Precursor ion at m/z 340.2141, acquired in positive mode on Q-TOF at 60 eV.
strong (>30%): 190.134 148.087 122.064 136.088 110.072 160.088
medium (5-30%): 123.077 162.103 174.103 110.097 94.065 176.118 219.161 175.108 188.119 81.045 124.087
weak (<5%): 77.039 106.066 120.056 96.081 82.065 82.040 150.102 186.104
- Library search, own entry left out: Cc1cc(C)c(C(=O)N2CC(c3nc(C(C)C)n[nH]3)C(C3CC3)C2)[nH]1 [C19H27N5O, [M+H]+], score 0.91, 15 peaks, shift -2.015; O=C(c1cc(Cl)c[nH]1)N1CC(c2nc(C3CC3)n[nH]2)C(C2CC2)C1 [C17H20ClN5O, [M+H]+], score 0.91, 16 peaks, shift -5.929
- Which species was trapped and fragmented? [M+H]+
- Molecular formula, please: C19H25N5O
- Peak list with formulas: 190.134 C11H16N3+; 160.088 C9H10N3+; 148.087 C8H10N3+; 136.088 C7H10N3+; 110.072 C5H8N3+
- Canonical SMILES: [nH]1c(C)cc(C)c1C(=O)N1CC(c2nc(C3CC3)n[nH]2)C(C2CC2)C1
